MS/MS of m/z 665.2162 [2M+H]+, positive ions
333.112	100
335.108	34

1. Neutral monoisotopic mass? 332.1040
2. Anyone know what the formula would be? C16H17ClN4O2
3. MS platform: Bruker timsTOF Pro 2
4. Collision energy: 20 eV
5. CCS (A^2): 250.0
